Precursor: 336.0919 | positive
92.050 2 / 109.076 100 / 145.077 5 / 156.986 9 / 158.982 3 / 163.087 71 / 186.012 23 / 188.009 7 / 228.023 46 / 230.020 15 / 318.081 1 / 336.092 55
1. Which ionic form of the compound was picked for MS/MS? [M+H]+
2. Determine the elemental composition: C16H15ClFN3O2
3. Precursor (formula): C16H16ClFN3O2+
4. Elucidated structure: Cc1ccc(NC(=O)CCNC(=O)c2ccc(Cl)cc2F)nc1
5. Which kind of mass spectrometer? Bruker timsTOF Pro 2
6. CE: 20 eV
7. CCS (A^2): 178.1
